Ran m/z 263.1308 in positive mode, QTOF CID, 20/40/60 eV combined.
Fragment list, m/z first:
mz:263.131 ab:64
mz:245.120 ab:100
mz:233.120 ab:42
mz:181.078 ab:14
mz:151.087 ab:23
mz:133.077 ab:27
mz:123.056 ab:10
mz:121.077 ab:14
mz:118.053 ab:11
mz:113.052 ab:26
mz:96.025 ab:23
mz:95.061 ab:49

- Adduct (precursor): [M+H]+
- Uncharged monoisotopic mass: 262.1230
- Formula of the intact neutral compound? C13H15FN4O
- Characteristic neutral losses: H2O (water) to 245.120; CH2O (formaldehyde) to 233.120
- Total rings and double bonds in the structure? 8
- Structure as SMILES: N(c1ncccc1F)C1CCOC1c1cnn(C)c1
